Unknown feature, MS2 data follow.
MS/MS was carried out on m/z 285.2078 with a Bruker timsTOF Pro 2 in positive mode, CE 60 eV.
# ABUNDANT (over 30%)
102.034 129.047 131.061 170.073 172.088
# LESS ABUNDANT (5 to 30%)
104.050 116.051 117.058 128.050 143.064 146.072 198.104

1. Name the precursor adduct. [M+H]+
2. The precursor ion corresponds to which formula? C17H25N4+
3. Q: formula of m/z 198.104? C12H12N3+
4. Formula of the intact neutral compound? C17H24N4
5. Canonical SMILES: CCC(C)CN1CCN(c2nncc3ccccc23)CC1
